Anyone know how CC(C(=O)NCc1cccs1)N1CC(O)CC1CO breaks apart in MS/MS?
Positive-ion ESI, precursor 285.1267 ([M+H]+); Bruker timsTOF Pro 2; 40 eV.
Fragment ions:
# Mass|height|ion
82.0659|3|C5H8N+
97.0116|14|C5H5S+
98.0976|3|C6H12N+
126.0922|5|C7H12NO+
144.1026|100|C7H14NO2+
Collision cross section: 165.1
